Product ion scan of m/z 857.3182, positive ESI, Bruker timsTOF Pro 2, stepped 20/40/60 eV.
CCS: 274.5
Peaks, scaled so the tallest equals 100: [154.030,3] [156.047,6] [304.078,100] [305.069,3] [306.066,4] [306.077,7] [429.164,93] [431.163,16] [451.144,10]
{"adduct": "[2M+H]+", "formula": "C18H28N4O4S2", "fragments": "304.078 C11H18N3O3S2+, 156.047 C7H10NOS+", "rdbe": "7", "smiles": "CC(=O)NCc1ccc(S(=O)(=O)N2CCN(C(=O)NC3CCCCC3)CC2)s1"}
